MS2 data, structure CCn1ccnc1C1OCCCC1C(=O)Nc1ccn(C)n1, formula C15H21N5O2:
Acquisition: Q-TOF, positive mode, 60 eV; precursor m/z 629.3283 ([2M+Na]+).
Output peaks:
|M/Z|Abundance|Ion|
|---|---|---|
|226.108|3|C12H12N5+|
|230.090|16|C10H13N3NaO2+|
|326.160|100|C15H21N5NaO2+|
CCS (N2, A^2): 246.7
